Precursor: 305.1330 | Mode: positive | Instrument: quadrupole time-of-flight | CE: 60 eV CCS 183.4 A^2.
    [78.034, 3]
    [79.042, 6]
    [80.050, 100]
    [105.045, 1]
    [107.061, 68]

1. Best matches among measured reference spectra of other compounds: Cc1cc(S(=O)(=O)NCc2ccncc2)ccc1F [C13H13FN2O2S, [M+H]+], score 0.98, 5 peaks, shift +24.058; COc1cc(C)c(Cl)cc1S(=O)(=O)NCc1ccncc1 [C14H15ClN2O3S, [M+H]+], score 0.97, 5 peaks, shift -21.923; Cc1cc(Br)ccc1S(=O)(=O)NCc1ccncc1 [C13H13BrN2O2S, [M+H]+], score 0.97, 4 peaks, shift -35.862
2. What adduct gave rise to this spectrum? [M+H]+
3. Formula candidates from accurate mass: C16H20N2O2S (+3.9 ppm), C11H18F2N6S (-8.1 ppm), C21H20S (-9.4 ppm); 44 CHNOPSFCl formulas within 10 ppm
4. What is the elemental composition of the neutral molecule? C16H20N2O2S
5. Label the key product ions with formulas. 107.061 C6H7N2+, 80.050 C5H6N+, 79.042 C5H5N+
6. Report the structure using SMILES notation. CCC(C)c1ccc(S(=O)(=O)NCc2ccncc2)cc1
